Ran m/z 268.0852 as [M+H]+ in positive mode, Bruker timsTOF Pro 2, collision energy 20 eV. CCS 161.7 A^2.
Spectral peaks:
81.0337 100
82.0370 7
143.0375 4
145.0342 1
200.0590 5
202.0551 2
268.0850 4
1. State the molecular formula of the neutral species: C12H14ClN3O2
2. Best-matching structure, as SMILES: Cc1nn(CC(=O)NCc2ccco2)c(C)c1Cl
3. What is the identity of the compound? 2-(4-chloro-3,5-dimethyl-1H-pyrazol-1-yl)-N-[(furan-2-yl)methyl]acetamide
